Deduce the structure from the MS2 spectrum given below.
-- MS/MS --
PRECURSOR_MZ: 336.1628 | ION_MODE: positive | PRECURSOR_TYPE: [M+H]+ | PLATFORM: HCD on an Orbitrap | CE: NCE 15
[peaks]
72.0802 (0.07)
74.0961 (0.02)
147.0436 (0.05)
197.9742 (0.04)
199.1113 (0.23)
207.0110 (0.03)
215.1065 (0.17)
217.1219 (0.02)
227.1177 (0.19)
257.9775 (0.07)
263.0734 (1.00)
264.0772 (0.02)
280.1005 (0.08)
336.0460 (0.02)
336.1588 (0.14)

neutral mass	335.1555
precursor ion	C18H26NO3S+
fragments	280.1005 C14H18NO3S+; 263.0734 C14H15O3S+; 199.1113 C14H15O+; 72.0802 C4H10N+
neutral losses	C4H8 (butene) to 280.1005
formula	C18H25NO3S
rdbe	7
groups	sulfonamide; benzene ring
name	6-butoxy-N-isobutyl-2-naphthalenesulfonamide
smiles	CCCCOc1ccc2cc(S(=O)(=O)NCC(C)C)ccc2c1
